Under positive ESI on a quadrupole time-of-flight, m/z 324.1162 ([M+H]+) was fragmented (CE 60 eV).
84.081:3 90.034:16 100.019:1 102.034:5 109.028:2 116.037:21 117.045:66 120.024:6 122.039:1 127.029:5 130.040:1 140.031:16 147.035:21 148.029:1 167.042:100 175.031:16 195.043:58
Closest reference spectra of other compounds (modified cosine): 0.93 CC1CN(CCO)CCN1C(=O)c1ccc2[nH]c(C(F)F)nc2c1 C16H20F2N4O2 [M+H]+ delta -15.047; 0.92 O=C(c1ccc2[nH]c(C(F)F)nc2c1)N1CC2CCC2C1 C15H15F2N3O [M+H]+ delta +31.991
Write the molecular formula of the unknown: C15H15F2N3O3
Assign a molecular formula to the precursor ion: C15H16F2N3O3+
Major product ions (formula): 167.042 C8H5F2N2+; 147.035 C8H4FN2+; 117.045 C7H5N2+
Which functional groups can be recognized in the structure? carboxylic acid; amide; benzene ring; piperidine; imidazole
Which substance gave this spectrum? 1-[2-(difluoromethyl)-1H-1,3-benzodiazole-5-carbonyl]piperidine-2-carboxylic acid
Give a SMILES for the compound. O=C(O)C1CCCCN1C(=O)c1ccc2[nH]c(C(F)F)nc2c1
